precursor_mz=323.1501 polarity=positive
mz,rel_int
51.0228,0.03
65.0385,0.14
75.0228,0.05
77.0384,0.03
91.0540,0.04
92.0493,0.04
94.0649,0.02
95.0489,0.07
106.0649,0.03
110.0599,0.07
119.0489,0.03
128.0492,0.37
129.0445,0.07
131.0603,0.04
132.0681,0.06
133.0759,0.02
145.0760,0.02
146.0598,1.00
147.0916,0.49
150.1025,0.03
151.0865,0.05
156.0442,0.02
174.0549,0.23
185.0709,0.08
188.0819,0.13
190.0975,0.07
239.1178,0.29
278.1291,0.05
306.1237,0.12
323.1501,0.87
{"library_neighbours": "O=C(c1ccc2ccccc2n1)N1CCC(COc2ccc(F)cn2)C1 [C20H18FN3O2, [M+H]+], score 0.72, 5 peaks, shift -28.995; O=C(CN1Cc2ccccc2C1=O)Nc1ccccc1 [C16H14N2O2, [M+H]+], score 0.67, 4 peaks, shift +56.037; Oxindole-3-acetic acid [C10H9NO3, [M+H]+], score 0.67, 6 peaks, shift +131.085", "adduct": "[M+H]+", "candidate_formulas": "C14H23FO7 (+0.1 ppm), C18H18N4O2 (-0.5 ppm), C18H26OS2 (+1.0 ppm), C13H21F3N4S (-3.3 ppm), C15H19FN4O3 (-4.0 ppm); 21 CHNOPSFCl formulas within 5 ppm", "formula": "C18H18N4O2", "precursor_ion": "C18H19N4O2+", "neutral_losses": "H3N (ammonia) to 306.1237", "groups": "amide; benzene ring; pyridine; piperidine", "smiles": "Nc1cc(C2CCN(C(=O)c3nccc4ccccc34)CC2)no1", "name": "3-[1-(ISOQUINOLINE-1-CARBONYL)PIPERIDIN-4-YL]-1,2-OXAZOL-5-AMINE", "instrument": "Orbitrap ID-X, MSn scans merged into one pseudo-MS2", "collision_energy": "stepped or merged NCE 20/30/40/45/60"}
